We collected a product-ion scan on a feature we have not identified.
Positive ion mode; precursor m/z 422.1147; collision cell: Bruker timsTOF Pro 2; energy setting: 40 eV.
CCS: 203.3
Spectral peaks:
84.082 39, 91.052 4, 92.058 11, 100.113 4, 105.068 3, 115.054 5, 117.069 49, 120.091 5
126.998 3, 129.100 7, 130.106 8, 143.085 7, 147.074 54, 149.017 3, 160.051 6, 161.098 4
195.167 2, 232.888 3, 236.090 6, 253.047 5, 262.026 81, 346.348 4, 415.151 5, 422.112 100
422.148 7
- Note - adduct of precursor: [M+Na]+
- What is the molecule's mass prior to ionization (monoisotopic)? 399.1253
- What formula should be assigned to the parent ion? C20H21N3NaO4S+
- Base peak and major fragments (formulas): 262.026 C9H9N3NaO3S+; 149.017 C7H5N2S+; 143.085 C11H11+; 117.069 C9H9+; 115.054 C9H7+; 84.082 C5H10N+
- Fragment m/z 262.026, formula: C9H9N3NaO3S+
- Which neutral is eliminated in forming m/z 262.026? C11H12O
- Formula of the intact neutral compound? C20H21N3O4S
- Total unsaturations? 12
- Which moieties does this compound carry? amide; benzene ring; pyridine; imidazole
- What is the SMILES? CS(=O)(=O)c1nc(C(=O)NC2(c3ccccc3)CCOCC2)c2ccccn12
